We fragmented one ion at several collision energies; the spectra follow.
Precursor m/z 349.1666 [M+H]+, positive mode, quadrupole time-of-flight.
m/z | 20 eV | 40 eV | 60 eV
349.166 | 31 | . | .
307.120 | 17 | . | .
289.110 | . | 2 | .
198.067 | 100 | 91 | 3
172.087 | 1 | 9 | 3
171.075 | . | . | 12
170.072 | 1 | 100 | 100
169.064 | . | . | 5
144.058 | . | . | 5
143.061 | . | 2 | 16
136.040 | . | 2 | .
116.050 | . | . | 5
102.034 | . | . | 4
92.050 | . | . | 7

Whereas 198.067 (C11H8N3O+) is the most intense fragment under gentle conditions, 170.072 (C10H8N3+) prevails under harsh ones.
Formula: C20H20N4O2
Smiles: CC(C)Oc1cccc(NC(=O)c2cccc(Nc3ncccn3)c2)c1
Name: N-[3-(propan-2-yloxy)phenyl]-3-[(pyrimidin-2-yl)amino]benzamide
